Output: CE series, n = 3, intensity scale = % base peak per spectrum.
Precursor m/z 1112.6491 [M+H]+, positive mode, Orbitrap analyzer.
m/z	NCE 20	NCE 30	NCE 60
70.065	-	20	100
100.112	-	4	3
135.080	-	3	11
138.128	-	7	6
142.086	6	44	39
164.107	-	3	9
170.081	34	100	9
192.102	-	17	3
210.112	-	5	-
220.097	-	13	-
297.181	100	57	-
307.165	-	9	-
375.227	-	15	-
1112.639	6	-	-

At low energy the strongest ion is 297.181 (C15H25N2O4+), but at high energy 70.065 (C4H8N+) outgrows it.
1. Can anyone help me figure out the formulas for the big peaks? 297.181 C15H25N2O4+; 170.081 C8H12NO3+; 142.086 C7H12NO2+; 70.065 C4H8N+
2. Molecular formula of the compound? C57H89N7O15
3. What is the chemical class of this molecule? Organic acids and derivatives / Peptidomimetics
4. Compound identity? Didemnin B
5. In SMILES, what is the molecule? C1(O)CC(=O)OC(C(C)C)C(=O)C(C)C(=O)NC(CC(C)C)C(=O)N2CCCC2C(=O)N(C)C(Cc2ccc(OC)cc2)C(=O)OC(C)C(NC(=O)C(CC(C)C)N(C)C(=O)C2CCCN2C(=O)C(C)O)C(=O)NC1C(C)CC
